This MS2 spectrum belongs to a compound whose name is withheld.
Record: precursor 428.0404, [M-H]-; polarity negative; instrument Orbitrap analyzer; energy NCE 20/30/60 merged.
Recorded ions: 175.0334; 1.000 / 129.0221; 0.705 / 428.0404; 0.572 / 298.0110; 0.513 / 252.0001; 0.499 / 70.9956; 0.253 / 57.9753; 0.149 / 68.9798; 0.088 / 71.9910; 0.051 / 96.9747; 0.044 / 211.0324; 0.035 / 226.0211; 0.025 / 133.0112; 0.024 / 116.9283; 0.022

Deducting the [M-H]- adduct from the precursor gives 428.0404 + 1.0073 = 429.0477 Da.
145 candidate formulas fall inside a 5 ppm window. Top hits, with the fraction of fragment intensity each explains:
C17H12FN7O2S2 -0.3 ppm, 99%
C11H11F4N7O5S -0.4 ppm, 99%
C18H16N5O2PS2 -1.5 ppm, 99%
C19H16ClN5OS2 -1.9 ppm, 99%
C19H16ClN5OS2 and C17H12FN7O2S2 explain the fragments about equally well. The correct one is C19H16ClN5OS2 (-1.9 ppm, RDBE 14).
Can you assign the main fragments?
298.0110 C14H8N3OS2-, loss of C5H7ClN2
252.0001 C10H7ClN3OS-, loss of C9H8N2S
175.0334 C9H7N2S-, loss of C10H8ClN3OS
129.0221 C5H6ClN2-, loss of C14H9N3OS2
68.9798 C3HS-, loss of C16H14ClN5OS
Bond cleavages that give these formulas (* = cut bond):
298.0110 *c1nc(CC(=O)Nc2nc(-c3ccccc3)cs2)cs1
252.0001 *C(=O)Cc1csc(-n2nc(C)c(Cl)c2C)n1
175.0334 *Nc1nc(-c2ccccc2)cs1
129.0221 *n1nc(C)c(Cl)c1C
Note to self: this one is Cc1nn(-c2nc(CC(=O)Nc3nc(-c4ccccc4)cs3)cs2)c(C)c1Cl, C19H16ClN5OS2.
